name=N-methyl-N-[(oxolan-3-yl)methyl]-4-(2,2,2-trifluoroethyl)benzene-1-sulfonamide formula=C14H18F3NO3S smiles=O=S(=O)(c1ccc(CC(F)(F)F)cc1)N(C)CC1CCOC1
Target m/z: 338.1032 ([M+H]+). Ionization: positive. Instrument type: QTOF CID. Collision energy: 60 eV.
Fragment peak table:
+++ >30% | 109.0453
++ 5-30% | 119.0295 139.0359 159.0419
+ <5% | 83.0296 99.0242 147.0348 187.0491
CCS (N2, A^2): 167.5
